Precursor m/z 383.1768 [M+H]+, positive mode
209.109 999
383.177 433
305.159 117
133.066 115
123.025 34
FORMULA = C22H23FN2O3
SMILES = O=C(CC1CCOc2ccccc21)N1CCN(C(=O)c2cccc(F)c2)CC1
NAME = 2-(3,4-dihydro-2H-1-benzopyran-4-yl)-1-[4-(3-fluorobenzoyl)piperazin-1-yl]ethan-1-one
INSTRUMENT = Bruker timsTOF Pro 2
COLLISION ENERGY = 20 eV
CCS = 191.4
